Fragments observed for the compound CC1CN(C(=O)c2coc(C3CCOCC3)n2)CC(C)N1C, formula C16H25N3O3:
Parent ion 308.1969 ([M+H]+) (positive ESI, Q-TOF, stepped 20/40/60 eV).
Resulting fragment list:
m/z,I
308.1974,999
290.1869,28
277.1557,118
251.1400,818
237.1240,117
223.1448,35
180.0666,194
152.0715,50
150.0562,64
134.0615,21
124.0768,35
122.0608,38
106.0658,28
100.0767,38
94.0657,43
CCS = 179.7
